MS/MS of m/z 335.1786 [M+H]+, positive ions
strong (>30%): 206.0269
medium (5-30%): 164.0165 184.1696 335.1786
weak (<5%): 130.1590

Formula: C18H26N2O2S
Precursor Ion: C18H27N2O2S+
Fragments: 206.0269 C10H8NO2S+; 184.1696 C11H22NO+; 164.0165 C8H6NOS+
Groups: amide, benzene ring, thiazole
Smiles: CCCCN(CCCC)C(=O)CCn1c(=O)sc2ccccc21
Instrument: Orbitrap ID-X
Collision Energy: NCE 20%
